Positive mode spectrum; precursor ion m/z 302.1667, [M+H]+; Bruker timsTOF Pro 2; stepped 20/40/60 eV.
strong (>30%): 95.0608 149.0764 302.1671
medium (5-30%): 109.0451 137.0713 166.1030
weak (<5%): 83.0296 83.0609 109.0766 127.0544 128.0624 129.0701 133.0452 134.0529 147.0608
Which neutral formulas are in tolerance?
C19H24ClN (-1.0 ppm), C17H20FN3O (+1.3 ppm), C15H25FNO2P (-4.2 ppm), C12H23N5O2S (+7.2 ppm); 21 CHNOPSFCl formulas within 10 ppm
Top-ranked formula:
C17H20FN3O
Interpreted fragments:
166.1030 C10H13FN+, 149.0764 C10H10F+, 137.0713 C7H9N2O+, 109.0451 C7H6F+, 95.0608 C5H7N2+
Substructure-indicative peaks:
109.0451 = fluorobenzyl
Which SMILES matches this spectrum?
Cn1cc(CCC(=O)N2CCCC2c2cccc(F)c2)cn1
